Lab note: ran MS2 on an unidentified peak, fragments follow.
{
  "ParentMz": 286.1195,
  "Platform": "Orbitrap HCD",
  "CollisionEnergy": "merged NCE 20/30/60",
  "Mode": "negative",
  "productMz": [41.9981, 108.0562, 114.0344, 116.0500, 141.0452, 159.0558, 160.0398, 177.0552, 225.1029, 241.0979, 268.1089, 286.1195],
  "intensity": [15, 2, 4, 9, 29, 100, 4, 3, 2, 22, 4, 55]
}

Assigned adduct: [M-H]-. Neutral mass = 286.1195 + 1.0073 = 287.1268 Da.
The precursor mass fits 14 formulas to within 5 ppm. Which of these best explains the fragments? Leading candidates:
C15H17N3O3 -0.7 ppm, 100%
C7H19ClFN7O2 -1.7 ppm, 82%
C8H14FN9O2 +4.6 ppm, 84%
Most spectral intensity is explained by C15H17N3O3; it sits at -0.7 ppm with RDBE 9.
Consistent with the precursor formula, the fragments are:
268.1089 C15H14N3O2-, loss of water (H2O)
241.0979 C14H13N2O2-, loss of formamide (or NH3 + CO) (CH3NO)
159.0558 C9H7N2O-, loss of C6H9NO2
141.0452 C9H5N2-, loss of C6H11NO3
116.0500 C8H6N-, loss of C7H10N2O3
114.0344 C8H4N-, loss of C7H12N2O3
41.9981 CNO-, loss of C14H16N2O2; cyanate
Annotated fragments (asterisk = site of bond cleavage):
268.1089 *C1(C(N)=O)CCN(C(=O)c2cccc3cc[nH]c23)CC1
241.0979 *C1(O)CCN(C(=O)c2cccc3cc[nH]c23)CC1
159.0558 *N(*)C(=O)c1cccc2cc[nH]c12
116.0500 *c1cccc2cc[nH]c12
It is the C15H17N3O3 compound drawn as NC(=O)C1(O)CCN(C(=O)c2cccc3cc[nH]c23)CC1.
